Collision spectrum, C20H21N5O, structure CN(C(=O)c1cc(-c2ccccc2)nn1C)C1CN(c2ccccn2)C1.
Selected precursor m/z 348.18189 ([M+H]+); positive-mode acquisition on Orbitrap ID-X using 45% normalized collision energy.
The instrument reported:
Mz 96.04421 Int 3 (C5H6NO+)
Mz 107.06023 Int 8 (C6H7N2+)
Mz 116.04937 Int 3 (C8H6N+)
Mz 133.07586 Int 100 (C8H9N2+)
Mz 134.05989 Int 3
Mz 151.08646 Int 4
Mz 159.09171 Int 2 (C10H11N2+)
Mz 171.09162 Int 3
Mz 176.08198 Int 3 (C9H10N3O+)
Mz 185.07099 Int 29 (C11H9N2O+)
Mz 197.10736 Int 2
Mz 198.10279 Int 12 (C12H12N3+)
Mz 254.12901 Int 6 (C15H16N3O+)
Mz 348.18192 Int 10 (C20H22N5O+)
